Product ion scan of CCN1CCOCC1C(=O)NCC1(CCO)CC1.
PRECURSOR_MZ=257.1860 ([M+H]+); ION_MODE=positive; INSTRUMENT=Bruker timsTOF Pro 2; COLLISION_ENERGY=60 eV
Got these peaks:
(79.055,3) "C6H7+",
(84.081,78) "C5H10N+",
(85.053,7) "C4H7NO+",
(86.060,6) "C4H8NO+",
(86.097,27) "C5H12N+",
(114.092,100) "C6H12NO+"
